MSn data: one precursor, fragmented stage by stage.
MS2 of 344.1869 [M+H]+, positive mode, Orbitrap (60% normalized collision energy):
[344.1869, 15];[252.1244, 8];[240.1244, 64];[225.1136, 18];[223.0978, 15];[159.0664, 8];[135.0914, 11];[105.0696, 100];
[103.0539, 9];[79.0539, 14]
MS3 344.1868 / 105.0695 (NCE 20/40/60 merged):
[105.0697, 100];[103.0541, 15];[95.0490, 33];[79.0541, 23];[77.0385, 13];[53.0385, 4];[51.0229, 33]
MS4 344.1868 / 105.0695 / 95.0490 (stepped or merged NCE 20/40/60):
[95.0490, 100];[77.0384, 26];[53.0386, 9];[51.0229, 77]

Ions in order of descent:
C21H22N5+, minus C13H13N5 gives C8H9+
Elemental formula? C21H21N5
Please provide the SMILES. Cc1nnc(NCCc2ccccc2)c2nn(-c3ccccc3)c(C)c12
